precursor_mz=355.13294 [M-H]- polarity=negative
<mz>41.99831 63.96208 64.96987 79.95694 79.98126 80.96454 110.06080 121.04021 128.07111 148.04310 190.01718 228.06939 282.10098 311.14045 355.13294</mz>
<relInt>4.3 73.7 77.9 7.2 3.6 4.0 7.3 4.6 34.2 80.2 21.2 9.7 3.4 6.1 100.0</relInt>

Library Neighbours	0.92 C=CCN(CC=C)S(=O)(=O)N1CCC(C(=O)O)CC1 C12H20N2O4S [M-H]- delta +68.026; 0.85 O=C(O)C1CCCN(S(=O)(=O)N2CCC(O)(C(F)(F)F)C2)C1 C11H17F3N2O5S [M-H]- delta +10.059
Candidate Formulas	C16H24N2O5S (-1.1 ppm), C15H22FN4O3P (-3.2 ppm), C18H25ClO5 (+3.3 ppm), C13H25FN2O6S (-4.3 ppm), C9H21F5N6OS (-4.4 ppm); 39 CHNOPSFCl formulas within 5 ppm
Formula	C16H24N2O5S
Fragments	148.04310 C5H10NO2S-, 64.96987 HO2S-, 63.96208 O2S-
Smiles	C(c1ccccc1)N(CCOC)S(=O)(=O)N1CCC(C(=O)O)CC1
Instrument	Orbitrap ID-X
Collision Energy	NCE 20/30/60 merged
